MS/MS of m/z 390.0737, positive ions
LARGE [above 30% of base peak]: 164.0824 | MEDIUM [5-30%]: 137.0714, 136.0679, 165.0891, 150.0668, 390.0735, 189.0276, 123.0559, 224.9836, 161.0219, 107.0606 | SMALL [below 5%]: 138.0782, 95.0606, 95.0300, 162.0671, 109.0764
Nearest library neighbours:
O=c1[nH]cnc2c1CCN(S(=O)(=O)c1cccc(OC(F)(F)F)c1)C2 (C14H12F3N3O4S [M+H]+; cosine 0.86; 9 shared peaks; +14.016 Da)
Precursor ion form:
[M+H]+
What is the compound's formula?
C15H14F3N3O4S
Seeing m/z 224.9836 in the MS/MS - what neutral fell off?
C8H11N3O
Substructure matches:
sulfonamide, benzene ring, pyrimidine, trifluoromethyl
Deduced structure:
Cn1cnc2c(c1=O)CCN(S(=O)(=O)c1ccc(OC(F)(F)F)cc1)C2
Instrument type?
Bruker timsTOF Pro 2
Collision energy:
40 eV
CCS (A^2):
188.6
